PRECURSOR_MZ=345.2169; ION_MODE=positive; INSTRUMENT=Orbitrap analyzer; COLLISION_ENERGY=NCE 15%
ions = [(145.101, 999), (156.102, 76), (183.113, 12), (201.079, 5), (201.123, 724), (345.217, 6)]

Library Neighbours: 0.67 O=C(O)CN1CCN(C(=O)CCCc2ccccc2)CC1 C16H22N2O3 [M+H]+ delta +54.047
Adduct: [M+H]+
Candidate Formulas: C10H26F2N8O3 (+0.1 ppm), C20H28N2O3 (-1.1 ppm), C14H29N6O2P (+1.9 ppm); 15 CHNOPSFCl formulas within 5 ppm
Formula: C20H28N2O3
Fragments: 201.123 C9H17N2O3+; 156.102 C8H14NO2+; 145.101 C11H13+
Rdbe: 8
Smiles: CC1CC(CO)CN(C(=O)C(=O)NC2CC(C)(C)c3ccccc32)C1
